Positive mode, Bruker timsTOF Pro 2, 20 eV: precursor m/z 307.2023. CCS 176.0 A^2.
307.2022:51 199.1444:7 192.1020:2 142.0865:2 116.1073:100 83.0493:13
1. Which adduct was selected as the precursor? [M+H]+
2. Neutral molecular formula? C17H26N2O3
3. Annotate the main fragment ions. 199.1444 C10H19N2O2+, 116.1073 C6H14NO+, 83.0493 C5H7O+
4. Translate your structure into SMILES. Cc1ccc(OCC(C)NC(=O)N(C)CC2CCOC2)cc1
